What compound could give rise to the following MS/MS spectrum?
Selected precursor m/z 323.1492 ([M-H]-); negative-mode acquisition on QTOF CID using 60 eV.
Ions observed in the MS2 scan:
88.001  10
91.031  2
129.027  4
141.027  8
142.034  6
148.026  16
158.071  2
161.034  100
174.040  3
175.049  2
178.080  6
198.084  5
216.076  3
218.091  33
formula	C16H19F3N4
smiles	Cc1cccnc1CN1CCCC(c2ncc(C(F)(F)F)[nH]2)C1
